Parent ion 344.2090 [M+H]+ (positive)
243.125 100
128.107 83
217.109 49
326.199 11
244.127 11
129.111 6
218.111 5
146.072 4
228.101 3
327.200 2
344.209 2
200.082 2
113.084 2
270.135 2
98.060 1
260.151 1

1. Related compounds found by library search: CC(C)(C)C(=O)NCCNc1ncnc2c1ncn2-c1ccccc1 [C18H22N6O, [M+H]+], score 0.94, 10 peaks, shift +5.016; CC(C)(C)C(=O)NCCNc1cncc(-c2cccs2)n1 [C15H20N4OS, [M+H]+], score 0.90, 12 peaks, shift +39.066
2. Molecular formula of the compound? C18H25N5O2
3. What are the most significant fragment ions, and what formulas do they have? 326.199 C18H24N5O+; 243.125 C13H15N4O+; 217.109 C11H13N4O+; 146.072 C8H8N3+; 128.107 C7H14NO+
4. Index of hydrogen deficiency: 9
5. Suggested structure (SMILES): CCc1cc(=O)[nH]c(-c2ccc(NCCNC(=O)C(C)(C)C)nc2)n1
6. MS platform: Bruker timsTOF Pro 2
7. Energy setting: 40 eV
8. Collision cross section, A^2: 191.8
